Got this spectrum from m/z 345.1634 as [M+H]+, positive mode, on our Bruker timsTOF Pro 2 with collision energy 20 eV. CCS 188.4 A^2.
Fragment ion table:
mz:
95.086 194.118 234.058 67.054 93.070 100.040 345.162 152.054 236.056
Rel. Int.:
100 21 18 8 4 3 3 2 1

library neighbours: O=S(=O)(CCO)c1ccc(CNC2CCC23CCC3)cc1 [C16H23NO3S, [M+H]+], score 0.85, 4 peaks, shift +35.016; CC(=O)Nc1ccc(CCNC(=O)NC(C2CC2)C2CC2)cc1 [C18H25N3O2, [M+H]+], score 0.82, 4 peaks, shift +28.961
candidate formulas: C19H24N2O2S (+0.8 ppm), C21H25ClO2 (+5.3 ppm), C15H30ClFO3S (-7.8 ppm), C12H24F3N4O2P (-8.1 ppm); 63 CHNOPSFCl formulas within 10 ppm
formula: C19H24N2O2S
fragments: 234.058 C12H12NO2S+, 194.118 C11H16NO2+, 95.086 C7H11+
smiles: c1cccc2c1N(C(=O)CCC(=O)NC(C1CC1)C1CC1)CCS2
name: N-(dicyclopropylmethyl)-4-(3,4-dihydro-2H-1,4-benzothiazin-4-yl)-4-oxobutanamide
